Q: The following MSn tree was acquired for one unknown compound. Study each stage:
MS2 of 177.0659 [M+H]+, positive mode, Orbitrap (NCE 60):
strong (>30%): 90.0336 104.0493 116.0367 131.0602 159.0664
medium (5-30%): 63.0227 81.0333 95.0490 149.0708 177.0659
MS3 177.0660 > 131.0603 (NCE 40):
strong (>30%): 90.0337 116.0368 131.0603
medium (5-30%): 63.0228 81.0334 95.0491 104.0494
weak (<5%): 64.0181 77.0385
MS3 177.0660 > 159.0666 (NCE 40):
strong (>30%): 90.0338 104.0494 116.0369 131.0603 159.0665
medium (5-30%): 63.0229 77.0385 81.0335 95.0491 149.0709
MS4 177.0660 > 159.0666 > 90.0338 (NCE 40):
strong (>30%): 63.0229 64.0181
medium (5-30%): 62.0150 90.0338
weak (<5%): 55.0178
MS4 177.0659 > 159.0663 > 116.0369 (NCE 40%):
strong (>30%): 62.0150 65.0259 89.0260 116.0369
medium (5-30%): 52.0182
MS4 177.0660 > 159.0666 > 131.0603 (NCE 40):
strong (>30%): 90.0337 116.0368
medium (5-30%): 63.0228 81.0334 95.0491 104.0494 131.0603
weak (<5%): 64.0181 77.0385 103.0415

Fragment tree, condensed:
C9H9N2O2+ -(CH2O2)-> C8H7N2+
Q: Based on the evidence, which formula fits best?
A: C9H8N2O2
Q: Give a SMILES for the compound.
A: Cn1cnc2c(C(=O)O)cccc21
